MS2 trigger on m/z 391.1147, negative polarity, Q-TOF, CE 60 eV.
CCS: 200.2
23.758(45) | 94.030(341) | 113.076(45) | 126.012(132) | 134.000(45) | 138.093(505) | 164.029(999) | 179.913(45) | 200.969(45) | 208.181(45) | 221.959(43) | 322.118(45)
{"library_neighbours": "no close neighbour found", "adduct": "[M-H]-", "formula": "C18H21ClN4O4", "fragments": "322.118 C18H16N3O3-, 138.093 C8H12NO-, 94.030 C5H4NO-", "smiles": "C1CC(N(CCC(=O)O)C(=O)c2nnn(-c3ccccc3Cl)c2C)CCO1"}
